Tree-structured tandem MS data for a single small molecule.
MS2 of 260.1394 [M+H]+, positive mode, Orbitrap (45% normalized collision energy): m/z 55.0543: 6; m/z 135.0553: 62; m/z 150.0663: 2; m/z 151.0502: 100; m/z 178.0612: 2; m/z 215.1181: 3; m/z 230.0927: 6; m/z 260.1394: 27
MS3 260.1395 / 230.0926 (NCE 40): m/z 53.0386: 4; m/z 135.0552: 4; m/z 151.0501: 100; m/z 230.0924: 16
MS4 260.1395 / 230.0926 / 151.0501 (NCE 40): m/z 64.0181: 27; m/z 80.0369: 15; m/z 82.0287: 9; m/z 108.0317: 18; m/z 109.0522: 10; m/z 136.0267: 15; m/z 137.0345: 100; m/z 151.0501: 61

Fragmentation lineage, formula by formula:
C14H18N3O2+, minus C2H6 gives C12H12N3O2+
{"formula": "C14H17N3O2", "smiles": "COc1cc(-c2noc(C(C)(C)C3CC3)n2)ccn1"}
